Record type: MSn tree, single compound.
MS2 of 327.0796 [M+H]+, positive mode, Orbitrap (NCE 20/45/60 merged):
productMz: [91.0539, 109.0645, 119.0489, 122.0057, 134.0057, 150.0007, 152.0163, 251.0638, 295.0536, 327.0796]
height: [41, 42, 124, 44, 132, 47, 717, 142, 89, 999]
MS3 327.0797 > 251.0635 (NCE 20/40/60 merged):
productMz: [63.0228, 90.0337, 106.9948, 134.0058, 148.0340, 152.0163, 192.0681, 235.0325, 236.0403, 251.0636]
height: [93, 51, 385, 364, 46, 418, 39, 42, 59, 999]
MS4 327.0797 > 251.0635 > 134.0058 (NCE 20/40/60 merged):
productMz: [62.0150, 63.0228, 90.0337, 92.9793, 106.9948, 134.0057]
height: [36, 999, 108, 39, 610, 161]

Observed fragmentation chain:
C17H15N2O3S+ -(C2H4O3)-> C15H11N2S+ -(C8H7N)-> C7H4NS+
1. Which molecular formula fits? C17H14N2O3S
2. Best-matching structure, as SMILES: COC(=O)c1sc2ncccc2c1NC(=O)c1cccc(C)c1
3. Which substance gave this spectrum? METHYL 3-(3-METHYLBENZAMIDO)THIENO[2,3-B]PYRIDINE-2-CARBOXYLATE
